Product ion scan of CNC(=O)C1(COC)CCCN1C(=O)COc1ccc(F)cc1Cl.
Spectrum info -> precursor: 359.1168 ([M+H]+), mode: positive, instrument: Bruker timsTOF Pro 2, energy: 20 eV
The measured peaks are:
Dominant, above 30% of base peak | 300.080
Intermediate, 5-30% | 114.092 / 272.085 / 327.091 / 328.085
Minor, below 5% | 124.076 / 155.094 / 213.124 / 359.118
CCS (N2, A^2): 175.8
